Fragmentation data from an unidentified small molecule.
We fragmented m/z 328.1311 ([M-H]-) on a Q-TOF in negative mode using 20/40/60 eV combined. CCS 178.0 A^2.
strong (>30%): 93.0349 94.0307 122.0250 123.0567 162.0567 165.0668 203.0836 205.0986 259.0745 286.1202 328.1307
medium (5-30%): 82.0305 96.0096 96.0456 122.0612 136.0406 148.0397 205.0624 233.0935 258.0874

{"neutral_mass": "329.1376", "formula": "C17H19N3O4", "rdbe": "10", "groups": "amide, phenol, benzene ring, piperazine", "name": "1-[4-(3-hydroxybenzoyl)piperazin-1-yl]-2-(5-methyl-1,2-oxazol-3-yl)ethan-1-one", "smiles": "Cc1cc(CC(=O)N2CCN(C(=O)c3cccc(O)c3)CC2)no1"}
